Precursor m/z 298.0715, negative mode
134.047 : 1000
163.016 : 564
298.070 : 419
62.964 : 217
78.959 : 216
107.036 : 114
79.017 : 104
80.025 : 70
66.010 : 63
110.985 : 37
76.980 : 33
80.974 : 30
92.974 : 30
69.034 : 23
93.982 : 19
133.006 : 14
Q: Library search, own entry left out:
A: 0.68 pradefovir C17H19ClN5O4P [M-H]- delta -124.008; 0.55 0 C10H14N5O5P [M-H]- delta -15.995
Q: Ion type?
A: [M-H]-
Q: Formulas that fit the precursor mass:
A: C10H14N5O4P (+1.5 ppm), C8H15ClFN5O4 (-3.0 ppm), C9H15F6NOS (+3.1 ppm); 21 CHNOPSFCl formulas within 5 ppm
Q: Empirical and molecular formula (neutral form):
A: C10H14N5O4P
Q: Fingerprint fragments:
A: 78.959 = metaphosphate
Q: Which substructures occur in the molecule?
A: imidazole, pyrimidine
Q: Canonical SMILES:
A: Nc1ncc2ncn(CC3(OCP(=O)(O)O)CC3)c2n1
Q: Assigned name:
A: Besifovir
Q: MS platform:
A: Orbitrap ID-X, MSn scans merged into one pseudo-MS2
Q: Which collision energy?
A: merged NCE 20/30/40/45/60
